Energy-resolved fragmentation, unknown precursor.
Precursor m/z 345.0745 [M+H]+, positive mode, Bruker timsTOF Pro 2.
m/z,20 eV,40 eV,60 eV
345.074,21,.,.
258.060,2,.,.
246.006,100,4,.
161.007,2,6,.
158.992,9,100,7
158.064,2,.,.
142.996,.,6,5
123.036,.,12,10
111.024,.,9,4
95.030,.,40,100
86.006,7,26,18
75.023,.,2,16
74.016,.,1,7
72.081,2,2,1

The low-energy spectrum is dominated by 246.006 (C9H9FNO2S2+), the high-energy spectrum by 95.030 (C6H4F+).
formula	C14H17FN2O3S2
smiles	c1ccc(F)c(S(=O)(=O)N2CSCC2C(=O)N(C)C2CC2)c1
